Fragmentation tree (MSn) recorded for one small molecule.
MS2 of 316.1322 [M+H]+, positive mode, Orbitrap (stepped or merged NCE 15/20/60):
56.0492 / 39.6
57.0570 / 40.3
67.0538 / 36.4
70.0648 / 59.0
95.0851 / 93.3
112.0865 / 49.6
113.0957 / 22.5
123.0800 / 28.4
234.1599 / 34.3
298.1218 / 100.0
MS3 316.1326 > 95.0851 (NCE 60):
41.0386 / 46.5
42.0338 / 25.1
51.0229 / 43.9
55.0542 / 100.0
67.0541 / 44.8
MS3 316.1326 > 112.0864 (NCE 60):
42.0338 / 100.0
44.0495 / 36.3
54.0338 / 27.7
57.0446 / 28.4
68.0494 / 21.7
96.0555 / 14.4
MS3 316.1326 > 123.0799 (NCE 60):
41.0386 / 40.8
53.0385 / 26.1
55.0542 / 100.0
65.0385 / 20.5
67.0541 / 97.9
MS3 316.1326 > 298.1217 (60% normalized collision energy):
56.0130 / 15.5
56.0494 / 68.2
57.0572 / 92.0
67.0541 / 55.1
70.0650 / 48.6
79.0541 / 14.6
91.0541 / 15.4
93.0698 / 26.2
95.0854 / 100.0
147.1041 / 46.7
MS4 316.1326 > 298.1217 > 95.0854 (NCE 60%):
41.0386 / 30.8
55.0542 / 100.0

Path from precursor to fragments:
C13H22N3O4S+ -(C6H11N3O4S)-> C7H11+
C13H22N3O4S+ -(H2O)-> C13H20N3O3S+ -(C6H9N3O3S)-> C7H11+
Neutral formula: C13H21N3O4S
Q: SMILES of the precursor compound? CC1CCC(O)(c2nc(CS(=O)(=O)NC3CC3)no2)CC1
